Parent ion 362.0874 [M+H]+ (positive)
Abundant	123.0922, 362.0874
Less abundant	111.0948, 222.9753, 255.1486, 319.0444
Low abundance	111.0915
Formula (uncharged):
C17H20BrN3O
Product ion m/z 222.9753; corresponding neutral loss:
C7H13N3
Can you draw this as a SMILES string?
Cc1nn(C)c(C)c1CNCC1=Cc2cc(Br)ccc2OC1
Instrument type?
Bruker timsTOF Pro 2
Collision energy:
20 eV
Collision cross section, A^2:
170.9
